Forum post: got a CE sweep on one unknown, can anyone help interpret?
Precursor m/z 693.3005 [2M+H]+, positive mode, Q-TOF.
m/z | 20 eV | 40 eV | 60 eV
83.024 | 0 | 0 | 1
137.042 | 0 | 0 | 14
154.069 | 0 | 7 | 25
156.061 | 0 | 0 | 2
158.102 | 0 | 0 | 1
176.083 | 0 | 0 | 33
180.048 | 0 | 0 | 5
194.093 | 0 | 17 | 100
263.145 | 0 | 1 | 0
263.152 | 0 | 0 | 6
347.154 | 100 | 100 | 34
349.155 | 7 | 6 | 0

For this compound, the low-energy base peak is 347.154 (C17H23N4O2S+) and the high-energy base peak is 194.093 (C9H12N3O2+).
1. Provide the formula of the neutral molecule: C17H22N4O2S
2. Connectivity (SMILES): Cn1nc(C2CCCO2)cc1NC(=O)N1CCCC1c1cccs1
3. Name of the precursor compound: N-[1-methyl-3-(oxolan-2-yl)-1H-pyrazol-5-yl]-2-(thiophen-2-yl)pyrrolidine-1-carboxamide
